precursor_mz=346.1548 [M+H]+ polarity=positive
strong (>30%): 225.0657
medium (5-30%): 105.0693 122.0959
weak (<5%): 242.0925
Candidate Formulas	C21H19N3O2 (-0.6 ppm), C14H24F4NO2P (-1.6 ppm), C9H22F2N7O3P (-4.2 ppm); 29 CHNOPSFCl formulas within 5 ppm
Formula	C21H19N3O2
Groups	amide, benzene ring, pyridine
Smiles	CC(NC(=O)c1ccccc1NC(=O)c1cccnc1)c1ccccc1
Instrument	Orbitrap ID-X
Collision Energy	20% (normalized)
